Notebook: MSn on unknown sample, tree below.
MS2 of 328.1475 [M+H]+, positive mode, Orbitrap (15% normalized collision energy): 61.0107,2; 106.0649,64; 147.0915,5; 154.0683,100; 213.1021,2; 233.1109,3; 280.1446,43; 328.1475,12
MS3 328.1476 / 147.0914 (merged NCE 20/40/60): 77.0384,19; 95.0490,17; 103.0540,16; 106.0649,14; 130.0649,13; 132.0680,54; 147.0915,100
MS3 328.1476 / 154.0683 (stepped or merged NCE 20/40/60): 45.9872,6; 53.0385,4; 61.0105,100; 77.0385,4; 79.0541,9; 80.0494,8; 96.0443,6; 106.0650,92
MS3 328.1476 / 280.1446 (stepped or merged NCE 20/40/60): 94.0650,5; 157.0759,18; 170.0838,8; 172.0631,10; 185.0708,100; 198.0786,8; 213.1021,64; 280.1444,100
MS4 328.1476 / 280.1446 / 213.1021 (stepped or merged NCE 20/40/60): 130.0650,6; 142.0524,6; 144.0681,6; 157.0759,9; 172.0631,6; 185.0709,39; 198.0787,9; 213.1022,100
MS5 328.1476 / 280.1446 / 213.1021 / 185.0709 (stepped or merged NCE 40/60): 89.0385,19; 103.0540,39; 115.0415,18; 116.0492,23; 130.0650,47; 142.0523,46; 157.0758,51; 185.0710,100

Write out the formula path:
C18H22N3OS+, minus C9H11NOS gives C9H11N2+
C18H22N3OS+, minus C10H10N2O gives C8H12NS+
C18H22N3OS+, minus CH4S gives C17H18N3O+, minus C4H5N gives C13H13N2O+, minus C2H4 gives C11H9N2O+
What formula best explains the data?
C18H21N3OS
Compound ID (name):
N-(1-methyl-1H-indol-5-yl)-4-(methylsulfanyl)-2-(1H-pyrrol-1-yl)butanamide
Which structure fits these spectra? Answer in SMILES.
CSCCC(C(=O)Nc1ccc2c(ccn2C)c1)n1cccc1
